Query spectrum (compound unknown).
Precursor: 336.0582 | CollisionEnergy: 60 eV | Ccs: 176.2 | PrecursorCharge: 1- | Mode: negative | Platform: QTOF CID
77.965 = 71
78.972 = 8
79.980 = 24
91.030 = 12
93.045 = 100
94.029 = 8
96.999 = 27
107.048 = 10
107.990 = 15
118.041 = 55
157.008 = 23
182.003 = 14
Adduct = [M-H]-
Formula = C15H16ClN3O2S
Name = 2-({[1-(4-chlorophenyl)cyclopropyl]methyl}amino)pyridine-3-sulfonamide
Smiles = NS(=O)(=O)c1cccnc1NCC1(c2ccc(Cl)cc2)CC1
